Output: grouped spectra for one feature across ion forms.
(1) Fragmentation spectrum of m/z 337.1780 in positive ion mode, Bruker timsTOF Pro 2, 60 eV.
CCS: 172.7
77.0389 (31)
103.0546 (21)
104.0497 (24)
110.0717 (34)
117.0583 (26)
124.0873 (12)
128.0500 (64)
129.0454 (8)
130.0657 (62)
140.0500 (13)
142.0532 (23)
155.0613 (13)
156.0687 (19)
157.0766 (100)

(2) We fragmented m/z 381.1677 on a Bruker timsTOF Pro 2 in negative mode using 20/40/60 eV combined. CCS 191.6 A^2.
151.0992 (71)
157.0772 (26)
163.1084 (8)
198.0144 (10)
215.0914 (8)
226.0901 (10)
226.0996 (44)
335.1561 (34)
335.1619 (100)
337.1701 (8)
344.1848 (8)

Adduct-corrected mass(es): 336.1707 from 337.1780 as [M+H]+; 336.1695 from 381.1677 as [M+HCOO]-.
{"formula": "C18H20N6O", "fragments": "from the [M+HCOO]- precursor, 335.1619 C18H19N6O-, 226.0996 C13H12N3O-, 157.0772 C10H9N2-, 151.0992 C7H11N4-", "smiles": "CCc1nnc2n1CCN(C(=O)Cc1cnn(-c3ccccc3)c1)C2"}
